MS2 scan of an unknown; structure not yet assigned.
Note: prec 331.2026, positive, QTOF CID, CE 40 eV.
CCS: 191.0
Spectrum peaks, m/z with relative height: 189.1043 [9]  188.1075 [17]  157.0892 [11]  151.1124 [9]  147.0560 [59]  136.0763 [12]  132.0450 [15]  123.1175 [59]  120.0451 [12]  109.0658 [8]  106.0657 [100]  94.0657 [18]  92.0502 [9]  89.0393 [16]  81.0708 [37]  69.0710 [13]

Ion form [M+H]+; neutral M computed as 331.2026 - 1.0073 = 330.1953.
My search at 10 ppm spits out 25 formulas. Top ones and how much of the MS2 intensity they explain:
C12H26N8OS +0.9 ppm, 73%
C19H26N2O3 +3.0 ppm, 100%
C13H27N6O2P +6.1 ppm, 77%
C12H23FN8O2 +7.6 ppm, 77%
C14H24F2N6O -8.0 ppm, 75%
We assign C19H26N2O3, which fits the MS/MS peaks best (+3.0 ppm; RDBE = 8).
How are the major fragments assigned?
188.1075 C12H14NO+, loss of C7H13NO2
147.0560 C8H7N2O+, loss of C11H20O2
123.1175 C9H15+, loss of C10H12N2O3
106.0657 C7H8N+, loss of C12H19NO3
94.0657 C6H8N+, loss of C13H19NO3
89.0393 C7H5+, loss of C12H22N2O3
81.0708 C6H9+, loss of C13H18N2O3
The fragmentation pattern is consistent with COC(=O)NCc1ccc(NC(=O)C2C(C=C(C)C)C2(C)C)cc1, formula C19H26N2O3.
Any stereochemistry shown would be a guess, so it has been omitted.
